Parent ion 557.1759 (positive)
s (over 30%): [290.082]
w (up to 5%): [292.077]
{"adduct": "[2M+Na]+", "formula": "C13H17NO3S", "instrument": "Bruker timsTOF Pro 2", "collision_energy": "20 eV", "ccs": "229.8"}
